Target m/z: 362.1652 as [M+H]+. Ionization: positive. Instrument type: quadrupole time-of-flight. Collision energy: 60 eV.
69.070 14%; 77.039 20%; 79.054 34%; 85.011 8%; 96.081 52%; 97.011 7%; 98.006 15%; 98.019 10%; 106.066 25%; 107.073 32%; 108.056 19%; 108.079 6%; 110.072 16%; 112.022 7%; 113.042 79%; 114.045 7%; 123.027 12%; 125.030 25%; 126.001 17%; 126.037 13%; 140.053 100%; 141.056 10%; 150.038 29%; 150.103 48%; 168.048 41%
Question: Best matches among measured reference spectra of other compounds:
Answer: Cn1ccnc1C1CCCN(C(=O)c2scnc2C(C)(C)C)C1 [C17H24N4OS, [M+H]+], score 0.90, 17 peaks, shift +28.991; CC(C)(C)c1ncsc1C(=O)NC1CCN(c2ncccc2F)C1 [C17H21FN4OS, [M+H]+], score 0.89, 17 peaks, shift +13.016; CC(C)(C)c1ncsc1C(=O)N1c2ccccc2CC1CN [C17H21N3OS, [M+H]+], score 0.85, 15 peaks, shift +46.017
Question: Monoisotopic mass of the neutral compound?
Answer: 361.1572
Question: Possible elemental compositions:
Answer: C15H17F2N9 (+1.2 ppm), C17H23N5O2S (+1.9 ppm), C12H29FN3O4PS (-5.9 ppm); 67 CHNOPSFCl formulas within 10 ppm
Question: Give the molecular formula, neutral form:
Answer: C17H23N5O2S
Question: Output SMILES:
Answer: C1CCN(c2ccn(C)n2)C(=O)C1NC(=O)c1scnc1C(C)(C)C
Question: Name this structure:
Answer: 4-tert-butyl-N-[1-(1-methyl-1H-pyrazol-3-yl)-2-oxopiperidin-3-yl]-1,3-thiazole-5-carboxamide
